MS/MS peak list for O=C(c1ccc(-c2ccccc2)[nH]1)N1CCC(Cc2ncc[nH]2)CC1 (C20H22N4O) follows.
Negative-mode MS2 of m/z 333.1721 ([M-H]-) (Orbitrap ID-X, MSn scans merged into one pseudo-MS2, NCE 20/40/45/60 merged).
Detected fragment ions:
(80.0380, 21) "C4H4N2-"; (115.0554, 2); (142.0662, 20) "C10H8N-"; (162.1037, 5) "C9H12N3-"; (164.1191, 100) "C9H14N3-"; (185.0718, 3) "C11H9N2O-"; (333.1722, 25) "C20H21N4O-"
